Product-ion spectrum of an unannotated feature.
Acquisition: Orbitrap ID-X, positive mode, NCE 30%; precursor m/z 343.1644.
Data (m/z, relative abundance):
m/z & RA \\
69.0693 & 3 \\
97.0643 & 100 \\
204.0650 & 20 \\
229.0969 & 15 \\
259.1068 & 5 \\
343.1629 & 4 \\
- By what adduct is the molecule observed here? [M+H]+
- Annotate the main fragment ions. 229.0969 C13H13N2O2+, 204.0650 C11H10NO3+, 97.0643 C6H9O+
- Product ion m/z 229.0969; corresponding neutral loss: C6H10O2
- what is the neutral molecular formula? C19H22N2O4
- Identify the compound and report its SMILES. Cc1oc(-c2ccccc2)nc1C(=O)N1CCOC2(CCCOC2)C1
